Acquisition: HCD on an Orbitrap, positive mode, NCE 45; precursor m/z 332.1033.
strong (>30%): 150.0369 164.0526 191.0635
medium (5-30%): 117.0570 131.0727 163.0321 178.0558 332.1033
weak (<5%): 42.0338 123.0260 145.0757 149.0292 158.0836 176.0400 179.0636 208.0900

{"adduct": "[M+H]+", "formula": "C14H16F3N3OS", "smiles": "c1(CCNC(=O)CCC(F)(F)F)ccc(-c2cnn(C)c2)s1"}
